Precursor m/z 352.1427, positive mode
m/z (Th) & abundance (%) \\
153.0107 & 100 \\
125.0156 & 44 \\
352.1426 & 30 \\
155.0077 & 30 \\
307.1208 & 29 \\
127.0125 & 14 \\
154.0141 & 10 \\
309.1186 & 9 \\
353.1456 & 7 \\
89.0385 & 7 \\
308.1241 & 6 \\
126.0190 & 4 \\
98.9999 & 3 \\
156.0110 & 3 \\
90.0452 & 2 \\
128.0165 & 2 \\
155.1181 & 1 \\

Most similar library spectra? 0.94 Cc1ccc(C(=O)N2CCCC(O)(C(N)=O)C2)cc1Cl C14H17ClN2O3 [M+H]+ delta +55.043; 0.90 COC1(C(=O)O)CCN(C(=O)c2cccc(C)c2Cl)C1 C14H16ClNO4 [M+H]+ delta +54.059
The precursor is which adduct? [M+H]+
Candidate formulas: C9H24Cl2FN7O2 (+0.5 ppm), C17H22ClN3O3 (+1.3 ppm), C13H15F2N9O (-3.8 ppm), C23H17N3O (-5.0 ppm); 65 CHNOPSFCl formulas within 10 ppm
MolecularFormula: C17H22ClN3O3
Parent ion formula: C17H23ClN3O3+
What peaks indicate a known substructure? 125.0156 = chlorobenzyl
Number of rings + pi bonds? 8
Elucidated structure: Cc1cc(Cl)ccc1C(=O)N1CCN(C2(C(N)=O)CCOC2)CC1
Instrument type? Bruker timsTOF Pro 2
Which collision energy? 20/40/60 eV combined
CCS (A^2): 186.6
